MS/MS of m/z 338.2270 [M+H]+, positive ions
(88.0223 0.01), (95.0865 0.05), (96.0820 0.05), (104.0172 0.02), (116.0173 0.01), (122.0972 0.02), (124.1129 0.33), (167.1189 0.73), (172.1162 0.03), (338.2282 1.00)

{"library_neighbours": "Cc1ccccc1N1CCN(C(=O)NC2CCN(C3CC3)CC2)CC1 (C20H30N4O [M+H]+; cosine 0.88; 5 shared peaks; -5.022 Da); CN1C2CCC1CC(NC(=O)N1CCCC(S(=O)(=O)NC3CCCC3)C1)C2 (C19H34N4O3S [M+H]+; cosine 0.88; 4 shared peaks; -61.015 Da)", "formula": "C18H31N3OS", "fragments": "172.1162 C9H18NS+; 167.1189 C9H15N2O+; 124.1129 C8H14N+; 96.0820 C6H10N+; 95.0865 C7H11+", "groups": "tertiary amine, urea, thioether, piperidine, pyrrolidine", "smiles": "O=C(NC1CCN2CCCC2C1)N1CCSC2(CCCCC2)C1", "instrument": "Bruker timsTOF Pro 2", "collision_energy": "20/40/60 eV combined", "ccs": "183.4"}
